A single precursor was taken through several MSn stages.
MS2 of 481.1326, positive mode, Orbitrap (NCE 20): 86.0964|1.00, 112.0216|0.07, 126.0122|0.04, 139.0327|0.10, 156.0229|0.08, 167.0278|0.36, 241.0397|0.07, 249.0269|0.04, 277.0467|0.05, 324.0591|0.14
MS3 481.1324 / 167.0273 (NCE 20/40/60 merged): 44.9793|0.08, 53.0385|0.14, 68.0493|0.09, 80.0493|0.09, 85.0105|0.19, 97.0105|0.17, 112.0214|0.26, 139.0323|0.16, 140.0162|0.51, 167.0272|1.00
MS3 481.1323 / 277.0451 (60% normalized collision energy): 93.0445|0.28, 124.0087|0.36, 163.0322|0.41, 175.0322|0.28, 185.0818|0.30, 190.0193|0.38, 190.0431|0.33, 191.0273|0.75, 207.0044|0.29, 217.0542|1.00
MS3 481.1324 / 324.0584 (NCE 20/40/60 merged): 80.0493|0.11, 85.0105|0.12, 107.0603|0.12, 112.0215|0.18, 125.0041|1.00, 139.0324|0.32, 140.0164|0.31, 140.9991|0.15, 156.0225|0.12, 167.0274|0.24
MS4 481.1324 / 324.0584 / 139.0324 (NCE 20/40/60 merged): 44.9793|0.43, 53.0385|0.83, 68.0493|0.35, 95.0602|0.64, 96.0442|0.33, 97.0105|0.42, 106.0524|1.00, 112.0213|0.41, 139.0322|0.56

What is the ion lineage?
C19H25N6O5S2+, minus C12H18N4O4S gives C7H7N2OS+
C19H25N6O5S2+, minus C7H11NO3 gives C12H14N5O2S2+, minus C6H7N3O2S gives C6H7N2S+
ADDUCT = [M]+
FORMULA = C19H25N6O5S2+
CLASS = Lactams / Beta lactams
NAME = cefepime
SMILES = CON=C(C(=O)NC1C(=O)N2C(C(=O)O)=C(C[N+]3(C)CCCC3)CSC12)c1csc(N)n1
